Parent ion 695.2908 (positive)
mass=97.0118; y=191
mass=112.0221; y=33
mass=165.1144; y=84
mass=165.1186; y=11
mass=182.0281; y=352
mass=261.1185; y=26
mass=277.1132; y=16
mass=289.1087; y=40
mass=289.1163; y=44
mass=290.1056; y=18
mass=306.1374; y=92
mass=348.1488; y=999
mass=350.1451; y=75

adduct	[2M+H]+
formula	C16H21N5O2S
groups	amide; thiophene
smiles	CC(=O)NCc1ccc(C(=O)N2CCn3c(nnc3C(C)C)C2)s1
name	N-({5-[3-(propan-2-yl)-5H,6H,7H,8H-[1,2,4]triazolo[4,3-a]pyrazine-7-carbonyl]thiophen-2-yl}methyl)acetamide
instrument	Bruker timsTOF Pro 2
collision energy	60 eV
ccs	235.3
